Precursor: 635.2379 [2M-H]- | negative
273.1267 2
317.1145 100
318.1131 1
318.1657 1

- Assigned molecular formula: C16H18N2O5
- MS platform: Bruker timsTOF Pro 2
- Which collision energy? 20 eV
- Collision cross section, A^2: 262.9
